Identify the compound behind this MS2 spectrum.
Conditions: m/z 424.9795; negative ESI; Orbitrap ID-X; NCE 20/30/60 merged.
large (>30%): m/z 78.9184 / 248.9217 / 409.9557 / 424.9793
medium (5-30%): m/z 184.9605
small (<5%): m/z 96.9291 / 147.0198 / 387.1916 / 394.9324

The [M-H]- assignment implies a neutral mass of 424.9795 + 1.0073 = 425.9868 Da.
The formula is C16H15BrN2O5S (-4.1 ppm, RDBE 10).
Can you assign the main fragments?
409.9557 C15H11BrN2O5S-, loss of a methyl radical (CH3)
248.9217 C7H6BrO3S-, loss of C9H8N2O2
184.9605 C7H6BrO-, loss of C9H8N2O4S
78.9184 Br-, loss of C16H14N2O5S; bromide
Note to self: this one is c1c(OC)c(NS(=O)(=O)c2cc(Br)ccc2OC)cc2c(C)noc12, C16H15BrN2O5S.
What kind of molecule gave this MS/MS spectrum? Benzenoids > Benzene and substituted derivatives > Sulfanilides
